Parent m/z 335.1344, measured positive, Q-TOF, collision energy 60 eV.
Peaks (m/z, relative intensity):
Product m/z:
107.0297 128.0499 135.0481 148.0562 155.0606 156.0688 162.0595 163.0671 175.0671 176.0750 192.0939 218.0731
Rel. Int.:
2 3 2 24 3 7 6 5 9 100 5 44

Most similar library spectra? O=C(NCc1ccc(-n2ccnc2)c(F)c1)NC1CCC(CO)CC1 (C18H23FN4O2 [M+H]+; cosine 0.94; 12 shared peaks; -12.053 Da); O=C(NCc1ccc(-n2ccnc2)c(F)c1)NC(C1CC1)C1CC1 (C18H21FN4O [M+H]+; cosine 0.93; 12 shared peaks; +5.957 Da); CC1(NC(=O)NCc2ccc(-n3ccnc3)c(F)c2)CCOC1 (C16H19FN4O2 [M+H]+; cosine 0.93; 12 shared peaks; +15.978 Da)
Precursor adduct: [M+H]+
Possible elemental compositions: C16H19FN4OS (+2.3 ppm), C12H19FN4O6 (-5.2 ppm), C18H17F3N2O (-6.5 ppm); 63 CHNOPSFCl formulas within 10 ppm
Proposed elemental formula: C16H19FN4OS
Interpreted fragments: 218.0731 C11H9FN3O+, 176.0750 C10H9FN2+, 175.0671 C10H8FN2+, 163.0671 C9H8FN2+, 162.0595 C9H7FN2+
Output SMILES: O=C(NCc1ccc(-n2ccnc2)c(F)c1)NC1CCSCC1
